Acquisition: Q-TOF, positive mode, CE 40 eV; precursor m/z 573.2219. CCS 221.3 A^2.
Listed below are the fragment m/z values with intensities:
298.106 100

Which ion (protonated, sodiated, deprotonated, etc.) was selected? [2M+Na]+
Assigned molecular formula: C15H17NO4
Formula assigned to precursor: C30H34N2NaO8+
Peak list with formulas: 298.106 C15H17NNaO4+
